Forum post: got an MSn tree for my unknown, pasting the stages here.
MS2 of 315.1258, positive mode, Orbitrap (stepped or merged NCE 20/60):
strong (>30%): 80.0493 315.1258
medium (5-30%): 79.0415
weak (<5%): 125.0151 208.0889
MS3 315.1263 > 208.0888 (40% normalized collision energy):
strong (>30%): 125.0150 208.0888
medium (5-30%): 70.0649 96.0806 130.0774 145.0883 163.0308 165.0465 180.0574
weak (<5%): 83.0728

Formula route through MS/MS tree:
C18H20ClN2O+ -(C6H5NO)-> C12H15ClN+
- So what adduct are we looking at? [M+H]+
- Predicted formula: C18H19ClN2O
- Molecular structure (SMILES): O=C(c1ccncc1)N1CCCCC(c2ccc(Cl)cc2)C1
